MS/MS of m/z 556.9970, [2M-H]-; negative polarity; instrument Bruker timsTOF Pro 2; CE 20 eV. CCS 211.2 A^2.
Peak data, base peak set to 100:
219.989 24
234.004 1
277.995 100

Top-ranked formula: C12H9NO3S2. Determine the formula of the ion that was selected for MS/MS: C24H17N2O6S4-. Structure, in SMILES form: Cc1nc2c(cc(OCC(=O)O)c3ccsc32)s1.
